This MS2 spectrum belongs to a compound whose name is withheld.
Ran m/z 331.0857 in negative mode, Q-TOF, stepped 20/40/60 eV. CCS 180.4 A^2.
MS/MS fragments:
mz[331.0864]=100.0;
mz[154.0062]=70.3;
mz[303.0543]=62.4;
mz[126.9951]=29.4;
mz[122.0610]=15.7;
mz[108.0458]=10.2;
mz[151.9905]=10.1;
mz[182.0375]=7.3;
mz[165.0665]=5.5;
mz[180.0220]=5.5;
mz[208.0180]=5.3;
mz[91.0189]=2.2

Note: [M-H]- assumed; M = 331.0857 + 1.0073 = 332.0930 Da.
Formula: C17H17ClN2O3, +0.6 ppm, RDBE 10 (one of 79 candidates at 10 ppm).
Assigned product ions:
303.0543 C15H12ClN2O3-, loss of ethylene (C2H4)
182.0375 C9H9ClNO-, loss of C8H7NO2
154.0062 C7H5ClNO-, loss of C10H11NO2
151.9905 C7H3ClNO-, loss of C10H13NO2
126.9951 C6H4ClO-, loss of C11H12N2O2
122.0610 C7H8NO-, loss of C10H8ClNO2
108.0458 C6H6NO-, loss of C11H10ClNO2
The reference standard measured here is N-(8-chloro-3,4-dihydro-2H-1-benzopyran-4-yl)-2-(3-methyl-2-oxo-1,2-dihydropyridin-1-yl)acetamide, C17H17ClN2O3, Cc1cccn(CC(=O)NC2CCOc3c(Cl)cccc32)c1=O.
